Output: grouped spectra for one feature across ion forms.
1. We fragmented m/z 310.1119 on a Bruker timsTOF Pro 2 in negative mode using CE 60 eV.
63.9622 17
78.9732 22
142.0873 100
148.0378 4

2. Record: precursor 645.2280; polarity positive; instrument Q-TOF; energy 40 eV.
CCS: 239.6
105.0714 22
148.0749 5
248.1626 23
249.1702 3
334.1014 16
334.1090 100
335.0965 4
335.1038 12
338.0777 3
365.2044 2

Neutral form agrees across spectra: 311.1192 from 310.1119 as [M-H]-, 311.1194 from 645.2280 as [2M+Na]+.
Q: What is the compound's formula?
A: C15H21NO4S
Q: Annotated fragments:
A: from the [2M+Na]+ precursor, 334.1090 C15H21NNaO4S+; 105.0714 C8H9+
Q: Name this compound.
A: 4-[(3-methylphenyl)methanesulfonamido]cyclohexane-1-carboxylic acid
Q: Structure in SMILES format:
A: Cc1cccc(CS(=O)(=O)NC2CCC(C(=O)O)CC2)c1
